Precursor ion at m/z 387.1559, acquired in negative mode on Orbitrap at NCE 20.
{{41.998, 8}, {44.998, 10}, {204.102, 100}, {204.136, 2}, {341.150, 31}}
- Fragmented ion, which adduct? [M+HCOO]-
- Which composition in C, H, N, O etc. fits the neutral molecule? C19H22N2O4
- Annotation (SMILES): C(=O)(NCC(C)(O)CCc1ccccc1)Nc1ccc2c(c1)OCO2
